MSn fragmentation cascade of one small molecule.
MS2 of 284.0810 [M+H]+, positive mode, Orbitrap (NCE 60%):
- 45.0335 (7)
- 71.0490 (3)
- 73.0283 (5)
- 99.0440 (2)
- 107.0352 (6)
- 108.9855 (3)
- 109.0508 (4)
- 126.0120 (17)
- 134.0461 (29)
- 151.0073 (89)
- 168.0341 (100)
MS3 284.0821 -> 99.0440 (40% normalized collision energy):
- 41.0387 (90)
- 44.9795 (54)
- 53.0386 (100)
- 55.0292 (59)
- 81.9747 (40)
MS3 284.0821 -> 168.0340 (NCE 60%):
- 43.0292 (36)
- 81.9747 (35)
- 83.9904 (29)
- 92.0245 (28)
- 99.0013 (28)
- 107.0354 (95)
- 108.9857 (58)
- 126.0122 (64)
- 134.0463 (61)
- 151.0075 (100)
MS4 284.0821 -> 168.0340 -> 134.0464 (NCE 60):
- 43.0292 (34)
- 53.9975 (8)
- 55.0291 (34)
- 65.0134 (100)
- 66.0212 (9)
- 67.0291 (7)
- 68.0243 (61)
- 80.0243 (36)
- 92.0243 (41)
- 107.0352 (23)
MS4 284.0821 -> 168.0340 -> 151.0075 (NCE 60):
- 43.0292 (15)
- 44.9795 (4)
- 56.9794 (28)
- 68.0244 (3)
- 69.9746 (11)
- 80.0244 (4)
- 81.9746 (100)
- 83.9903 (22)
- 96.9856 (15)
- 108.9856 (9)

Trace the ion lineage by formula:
C10H14N5O3S+ -(C5H7N5OS)-> C5H7O2+
C10H14N5O3S+ -(C5H8O3)-> C5H6N5S+ -(H2S)-> C5H4N5+
C10H14N5O3S+ -(C5H8O3)-> C5H6N5S+ -(H3N)-> C5H3N4S+
{"formula": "C10H13N5O3S", "smiles": "Nc1nc(S)c2ncn(C3CC(O)C(CO)O3)c2n1"}
